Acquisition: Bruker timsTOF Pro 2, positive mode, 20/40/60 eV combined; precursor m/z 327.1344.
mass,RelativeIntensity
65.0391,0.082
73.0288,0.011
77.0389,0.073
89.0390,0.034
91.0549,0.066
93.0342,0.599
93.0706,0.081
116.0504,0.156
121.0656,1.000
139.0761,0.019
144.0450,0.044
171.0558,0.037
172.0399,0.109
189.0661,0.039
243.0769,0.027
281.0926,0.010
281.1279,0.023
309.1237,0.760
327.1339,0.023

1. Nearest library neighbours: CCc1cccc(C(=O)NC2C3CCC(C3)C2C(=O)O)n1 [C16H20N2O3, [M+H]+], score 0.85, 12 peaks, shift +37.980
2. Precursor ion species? [M+H]+
3. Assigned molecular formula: C18H18N2O4
4. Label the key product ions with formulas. 309.1237 C18H17N2O3+; 172.0399 C10H6NO2+; 121.0656 C8H9O+; 116.0504 C8H6N+; 93.0342 C6H5O+
5. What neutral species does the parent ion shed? H2O (water) to 309.1237
6. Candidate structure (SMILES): O=C(NC1C2CCC(C2)C1C(=O)O)c1coc(-c2ccccc2)n1
